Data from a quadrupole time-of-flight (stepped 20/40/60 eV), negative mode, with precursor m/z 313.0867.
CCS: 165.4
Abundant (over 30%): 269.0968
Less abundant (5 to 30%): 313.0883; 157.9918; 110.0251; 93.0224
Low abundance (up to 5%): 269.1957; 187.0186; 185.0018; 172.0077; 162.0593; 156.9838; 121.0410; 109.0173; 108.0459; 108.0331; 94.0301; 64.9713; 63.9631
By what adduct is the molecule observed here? [M-H]-. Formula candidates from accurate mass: C13H18N2O5S (+1.1 ppm), C12H16FN4O3P (-1.4 ppm), C16H17F3OS (-4.0 ppm); 63 CHNOPSFCl formulas within 10 ppm. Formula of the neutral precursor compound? C13H18N2O5S. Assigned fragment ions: 269.0968 C12H17N2O3S-, 157.9918 C5H4NO3S-, 93.0224 C5H3NO-. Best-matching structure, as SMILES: C(=O)(O)CC1CCCCN1S(=O)(=O)c1cncc(OC)c1.
